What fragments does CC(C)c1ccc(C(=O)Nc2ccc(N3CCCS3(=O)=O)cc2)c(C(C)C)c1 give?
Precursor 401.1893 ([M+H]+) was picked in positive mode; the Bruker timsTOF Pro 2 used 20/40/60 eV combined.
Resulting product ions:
401.1900/99 [C22H29N2O3S+]
359.1418/4 [C19H23N2O3S+]
211.0537/7 [C9H11N2O2S+]
189.1280/100 [C13H17O+]
174.1041/9 [C12H14O+]
171.1172/34 [C13H15+]
156.0937/20 [C12H12+]
147.0816/15 [C10H11O+]
143.0857/6 [C11H11+]
129.0702/28 [C10H9+]
128.0621/5 [C10H8+]
91.0546/3 [C7H7+]
Collision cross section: 211.3
